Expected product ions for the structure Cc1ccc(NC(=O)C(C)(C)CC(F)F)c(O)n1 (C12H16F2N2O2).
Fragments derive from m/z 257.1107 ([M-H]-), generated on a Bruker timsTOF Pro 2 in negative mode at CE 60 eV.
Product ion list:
# big peaks (30-100%)
122.0479 123.0563 149.0353
# mid-size peaks (5-30%)
89.0153 90.0356 93.0454 121.0396 133.0397 147.0552 158.0620 173.0719 201.0672
CCS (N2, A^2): 156.4
